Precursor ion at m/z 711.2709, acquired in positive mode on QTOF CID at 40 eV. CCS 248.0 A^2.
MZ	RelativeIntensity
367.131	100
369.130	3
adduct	[2M+Na]+
neutral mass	344.1406
formula	C15H24N2O5S
